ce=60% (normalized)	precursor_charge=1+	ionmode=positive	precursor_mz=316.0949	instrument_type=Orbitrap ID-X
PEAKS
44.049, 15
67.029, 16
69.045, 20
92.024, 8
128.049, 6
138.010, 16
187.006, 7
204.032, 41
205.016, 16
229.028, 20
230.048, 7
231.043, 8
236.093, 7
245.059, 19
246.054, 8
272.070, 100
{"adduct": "[M+H]+", "neutral_mass": "315.0887", "neutral_losses": "C4H9NO (morpholine) to 229.028", "formula": "C15H14ClN5O", "groups": "aniline nitrogen, nitrile, benzene ring, morpholine, pyrimidine, aryl chloride", "smiles": "N#Cc1c(N)nc(N2CCOCC2)nc1-c1ccc(Cl)cc1"}
